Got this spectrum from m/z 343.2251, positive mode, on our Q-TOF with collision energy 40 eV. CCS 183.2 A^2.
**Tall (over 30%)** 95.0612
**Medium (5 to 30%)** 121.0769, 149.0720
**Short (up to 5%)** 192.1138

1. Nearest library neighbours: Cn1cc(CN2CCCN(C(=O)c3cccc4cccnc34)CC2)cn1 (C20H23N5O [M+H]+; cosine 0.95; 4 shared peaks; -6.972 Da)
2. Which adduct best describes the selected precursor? [M+H]+
3. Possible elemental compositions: C18H26N6O (+3.0 ppm), C14H31FN2O6 (+3.5 ppm), C18H34N2S2 (+4.3 ppm), C23H28F2 (+5.6 ppm); 25 CHNOPSFCl formulas within 10 ppm
4. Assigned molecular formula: C18H26N6O
5. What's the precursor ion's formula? C18H27N6O+
6. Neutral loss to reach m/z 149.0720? C10H18N4
7. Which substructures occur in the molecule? amide, tertiary amine, pyridine, pyrazole
8. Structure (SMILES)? N(C)(C)c1ccc(C(=O)N2CCCN(Cc3cnn(C)c3)CC2)nc1
